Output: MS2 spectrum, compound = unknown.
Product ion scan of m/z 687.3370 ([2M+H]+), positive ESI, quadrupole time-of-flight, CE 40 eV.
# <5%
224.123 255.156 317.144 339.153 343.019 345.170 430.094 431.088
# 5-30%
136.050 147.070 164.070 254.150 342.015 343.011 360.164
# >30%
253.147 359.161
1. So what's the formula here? C17H21N5O3
2. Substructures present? amide; methoxy; benzene ring
3. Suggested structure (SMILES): O=C(CNC(=O)c1ccccc1OC)NC1CCc2nnc(C)n2C1
